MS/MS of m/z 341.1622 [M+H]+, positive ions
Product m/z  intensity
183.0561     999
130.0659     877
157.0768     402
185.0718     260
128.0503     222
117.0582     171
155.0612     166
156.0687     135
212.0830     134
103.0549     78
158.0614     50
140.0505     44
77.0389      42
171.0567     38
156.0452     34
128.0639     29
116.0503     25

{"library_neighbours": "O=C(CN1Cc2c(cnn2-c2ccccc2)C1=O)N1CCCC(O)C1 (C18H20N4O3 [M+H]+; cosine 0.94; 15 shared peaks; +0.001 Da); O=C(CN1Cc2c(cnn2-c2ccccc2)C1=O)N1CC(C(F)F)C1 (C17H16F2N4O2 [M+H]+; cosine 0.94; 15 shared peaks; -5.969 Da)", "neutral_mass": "340.1535", "formula": "C18H20N4O3", "diagnostic_ions": "77.0389 = phenyl", "groups": "amide, lactam, methoxy, benzene ring, pyrazole", "smiles": "COCC1CCN1C(=O)CN1Cc2c(cnn2-c2ccccc2)C1=O", "instrument": "Bruker timsTOF Pro 2", "collision_energy": "60 eV"}
